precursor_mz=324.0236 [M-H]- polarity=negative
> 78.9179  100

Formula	C14H16BrNO3
Fragments	78.9179 Br-
Smiles	Cc1ccc(Br)cc1C(=O)NC(CC1CC1)C(=O)O
Instrument	Bruker timsTOF Pro 2
Collision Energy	60 eV
Ccs	237.4
